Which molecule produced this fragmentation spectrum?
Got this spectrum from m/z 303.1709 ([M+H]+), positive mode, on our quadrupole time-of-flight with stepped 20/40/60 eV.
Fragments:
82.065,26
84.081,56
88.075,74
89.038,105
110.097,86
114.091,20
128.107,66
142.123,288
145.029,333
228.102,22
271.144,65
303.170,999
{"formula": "C17H22N2O3", "smiles": "COCCN1CCCC1CNC(=O)c1cc2ccccc2o1"}
